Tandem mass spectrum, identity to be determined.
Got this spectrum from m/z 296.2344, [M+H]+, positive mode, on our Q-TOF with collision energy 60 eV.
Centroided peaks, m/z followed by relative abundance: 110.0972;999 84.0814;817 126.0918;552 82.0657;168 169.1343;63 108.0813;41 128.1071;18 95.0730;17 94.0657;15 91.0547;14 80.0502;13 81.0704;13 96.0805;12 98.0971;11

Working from [M+H]+: M = 296.2344 - 1.0073 = 295.2271 Da.
Candidates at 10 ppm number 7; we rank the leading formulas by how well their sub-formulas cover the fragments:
C16H29N3O2 +3.9 ppm, 99%
C21H29N -9.7 ppm, 77%
C11H27F2N7 -8.4 ppm, 31%
The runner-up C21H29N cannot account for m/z 126.0918, which C16H29N3O2 explains as C7H12NO+.
Formula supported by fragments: C16H29N3O2, +3.9 ppm, RDBE 4.
Sub-formulas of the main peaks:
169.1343 C9H17N2O+, loss of C7H13NO
126.0918 C7H12NO+, loss of C9H18N2O
110.0972 C7H12N+, loss of C9H18N2O2
84.0814 C5H10N+, loss of C11H20N2O2; tetrahydropyridinium (piperidine type)
82.0657 C5H8N+, loss of C11H22N2O2
The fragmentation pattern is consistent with C1CC(NC(C)=O)CN(C(C)C(=O)N2CCCCCC2)C1, formula C16H29N3O2.
